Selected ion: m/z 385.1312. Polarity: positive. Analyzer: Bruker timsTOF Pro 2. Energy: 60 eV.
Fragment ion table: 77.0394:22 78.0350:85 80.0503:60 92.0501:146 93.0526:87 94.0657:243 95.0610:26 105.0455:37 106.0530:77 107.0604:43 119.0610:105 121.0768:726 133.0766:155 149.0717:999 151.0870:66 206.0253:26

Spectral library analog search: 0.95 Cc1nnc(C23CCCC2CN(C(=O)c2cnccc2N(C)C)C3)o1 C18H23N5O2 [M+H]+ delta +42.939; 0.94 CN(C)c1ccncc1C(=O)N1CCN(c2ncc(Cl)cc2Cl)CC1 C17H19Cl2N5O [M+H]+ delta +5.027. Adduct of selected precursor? [M+H]+. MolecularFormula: C17H19F3N4OS. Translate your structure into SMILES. CN(C)c1ccncc1C(=O)N1CCCC(c2nc(C(F)(F)F)cs2)C1.
